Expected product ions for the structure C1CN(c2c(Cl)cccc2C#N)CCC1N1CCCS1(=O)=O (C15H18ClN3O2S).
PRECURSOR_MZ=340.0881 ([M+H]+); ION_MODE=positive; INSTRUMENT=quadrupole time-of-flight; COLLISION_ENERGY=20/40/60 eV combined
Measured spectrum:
140.027:23[C7H7ClN+] 163.007:114[C8H4ClN2+] 164.017:34 165.022:137[C8H6ClN2+] 167.074:103[C12H9N+] 169.077:26[C11H9N2+] 177.030:22 178.032:36 183.092:45[C12H11N2+] 184.100:46[C12H12N2+] 191.039:42[C10H8ClN2+] 202.042:60[C12H9ClN+] 203.039:44 219.069:999[C12H12ClN2+] 340.089:96[C15H19ClN3O2S+]
Collision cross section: 168.9
